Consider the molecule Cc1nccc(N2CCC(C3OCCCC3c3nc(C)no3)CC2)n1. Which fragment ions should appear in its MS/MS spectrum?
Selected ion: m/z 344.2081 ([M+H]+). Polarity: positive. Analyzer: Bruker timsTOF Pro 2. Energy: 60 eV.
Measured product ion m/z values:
122.072 [100] [C6H8N3+]; 176.119 [52] [C10H14N3+]; 232.145 [46] [C13H18N3O+]; 94.053 [41] [C5H6N2+]; 134.072 [32] [C7H8N3+]; 206.130 [31] [C11H16N3O+]; 93.045 [30] [C5H5N2+]
